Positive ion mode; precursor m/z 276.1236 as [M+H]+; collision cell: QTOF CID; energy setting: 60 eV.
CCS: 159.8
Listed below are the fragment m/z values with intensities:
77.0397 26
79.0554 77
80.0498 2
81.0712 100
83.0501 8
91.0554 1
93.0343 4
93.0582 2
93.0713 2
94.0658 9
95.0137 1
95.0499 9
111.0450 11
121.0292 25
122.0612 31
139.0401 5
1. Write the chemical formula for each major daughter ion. 122.0612 C7H8NO+; 81.0712 C6H9+; 79.0554 C6H7+
2. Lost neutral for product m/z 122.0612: C8H10O3
3. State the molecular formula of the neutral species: C15H17NO4
4. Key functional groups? carboxylic acid, amide, furan
5. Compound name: 5-[(1R,3r,5S)-bicyclo[3.1.0]hexane-3-carbonyl]-4H,5H,6H,7H-furo[3,2-c]pyridine-4-carboxylic acid
6. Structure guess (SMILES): N1(C(=O)C2CC3CC3C2)CCc2occc2C1C(=O)O
